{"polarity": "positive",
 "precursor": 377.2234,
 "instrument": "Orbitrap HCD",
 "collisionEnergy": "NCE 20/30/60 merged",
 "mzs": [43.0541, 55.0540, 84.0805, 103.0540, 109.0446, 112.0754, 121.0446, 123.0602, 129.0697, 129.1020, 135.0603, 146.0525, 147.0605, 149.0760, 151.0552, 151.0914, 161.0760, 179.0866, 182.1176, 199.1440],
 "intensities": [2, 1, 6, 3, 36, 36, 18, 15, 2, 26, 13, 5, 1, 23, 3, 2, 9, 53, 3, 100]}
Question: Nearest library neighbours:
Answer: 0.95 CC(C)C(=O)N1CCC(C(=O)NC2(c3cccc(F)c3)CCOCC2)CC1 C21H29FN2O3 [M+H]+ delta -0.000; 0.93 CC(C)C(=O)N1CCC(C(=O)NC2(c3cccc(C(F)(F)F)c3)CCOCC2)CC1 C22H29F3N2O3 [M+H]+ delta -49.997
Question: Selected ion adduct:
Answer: [M+H]+
Question: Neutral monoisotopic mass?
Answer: 376.2162
Question: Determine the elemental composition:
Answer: C21H29FN2O3
Question: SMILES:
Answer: O1CCC(NC(=O)C2CCN(C(=O)C(C)C)CC2)(c2ccc(F)cc2)CC1
